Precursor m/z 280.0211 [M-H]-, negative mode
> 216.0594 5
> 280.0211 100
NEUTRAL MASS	281.0293
CANDIDATE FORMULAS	C8H15ClF3NS2 (-1.0 ppm), C16H5F2NO2 (-1.6 ppm), C13H12ClNO2S (+2.3 ppm), C12H12NO3PS (+2.9 ppm), C11H11N3O2S2 (-3.2 ppm); 23 CHNOPSFCl formulas within 5 ppm
FORMULA	C11H11N3O2S2
SMILES	O=S(=O)(Nc1cnc(C2CC2)nc1)c1ccsc1
INSTRUMENT	Orbitrap ID-X
COLLISION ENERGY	NCE 20
